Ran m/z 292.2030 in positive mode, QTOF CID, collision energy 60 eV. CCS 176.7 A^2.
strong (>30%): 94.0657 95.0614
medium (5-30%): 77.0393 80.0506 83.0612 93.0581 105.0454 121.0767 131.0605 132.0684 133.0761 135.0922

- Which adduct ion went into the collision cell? [M+H]+
- State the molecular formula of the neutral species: C16H25N3O2
- 2D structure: Cn1cc(C2CN(C(=O)CCC3CCC3)CC2CO)cn1
- What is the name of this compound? 3-cyclobutyl-1-[(3S,4R)-3-(hydroxymethyl)-4-(1-methyl-1H-pyrazol-4-yl)pyrrolidin-1-yl]propan-1-one
